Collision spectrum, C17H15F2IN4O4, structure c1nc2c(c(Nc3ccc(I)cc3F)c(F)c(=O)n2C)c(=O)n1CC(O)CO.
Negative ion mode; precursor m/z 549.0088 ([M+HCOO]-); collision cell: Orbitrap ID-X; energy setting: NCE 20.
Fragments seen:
# over 30%
503.0010 [C17H14F2IN4O4-],442.9802,428.9645
# 5 to 30%
472.9905
# up to 5%
430.9802
